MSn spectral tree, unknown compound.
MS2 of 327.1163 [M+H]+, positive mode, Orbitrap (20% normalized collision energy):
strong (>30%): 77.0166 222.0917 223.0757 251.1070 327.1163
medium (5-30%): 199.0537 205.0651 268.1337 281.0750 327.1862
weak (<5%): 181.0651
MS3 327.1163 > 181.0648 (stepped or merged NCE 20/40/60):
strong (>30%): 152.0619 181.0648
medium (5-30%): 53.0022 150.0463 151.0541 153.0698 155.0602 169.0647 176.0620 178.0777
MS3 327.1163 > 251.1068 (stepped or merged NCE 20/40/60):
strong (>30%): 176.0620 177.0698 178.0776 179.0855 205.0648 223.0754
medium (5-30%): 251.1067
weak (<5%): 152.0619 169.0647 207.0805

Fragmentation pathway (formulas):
C18H19N2O2S+ -(CH4N2S)-> C17H15O2+
Which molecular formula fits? C18H18N2O2S
In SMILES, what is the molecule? CCOC(=O)C1=C(C)NC(=S)NC1c1ccc2ccccc2c1
